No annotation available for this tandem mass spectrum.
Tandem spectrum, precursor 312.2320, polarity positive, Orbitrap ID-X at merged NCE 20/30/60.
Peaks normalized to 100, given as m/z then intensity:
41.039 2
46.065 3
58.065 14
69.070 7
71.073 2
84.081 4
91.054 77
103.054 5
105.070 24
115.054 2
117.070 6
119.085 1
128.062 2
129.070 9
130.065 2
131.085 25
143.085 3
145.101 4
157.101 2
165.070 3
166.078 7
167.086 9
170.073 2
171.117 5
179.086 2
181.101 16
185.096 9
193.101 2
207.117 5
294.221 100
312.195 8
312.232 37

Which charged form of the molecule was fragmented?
[M+H]+
Can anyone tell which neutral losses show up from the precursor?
H2O (water) to 294.221
What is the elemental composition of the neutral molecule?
C21H29NO
SMILES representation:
CN(C)CCCC(C)(O)C(Cc1ccccc1)c1ccccc1
